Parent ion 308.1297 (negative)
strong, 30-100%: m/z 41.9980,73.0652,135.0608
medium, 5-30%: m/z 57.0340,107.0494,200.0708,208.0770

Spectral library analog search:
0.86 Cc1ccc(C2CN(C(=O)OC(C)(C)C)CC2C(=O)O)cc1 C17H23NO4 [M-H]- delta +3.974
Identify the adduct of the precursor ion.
[M-H]-
Give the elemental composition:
C16H20FNO4
Structure, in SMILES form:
c1cc(F)cc(C2CN(C(=O)OC(C)(C)C)CC2C(=O)O)c1
Instrument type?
Orbitrap ID-X
CE:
45% (normalized)
